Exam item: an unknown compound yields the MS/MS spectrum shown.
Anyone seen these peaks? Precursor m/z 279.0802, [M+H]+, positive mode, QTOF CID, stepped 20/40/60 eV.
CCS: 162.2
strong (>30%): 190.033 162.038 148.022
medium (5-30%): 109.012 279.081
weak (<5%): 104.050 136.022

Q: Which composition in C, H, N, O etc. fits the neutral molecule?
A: C13H14N2O3S
Q: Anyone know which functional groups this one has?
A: ester, amide, methoxy, benzene ring, thiazole
Q: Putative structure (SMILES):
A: COC(=O)CNC(=O)CCc1nc2ccccc2s1
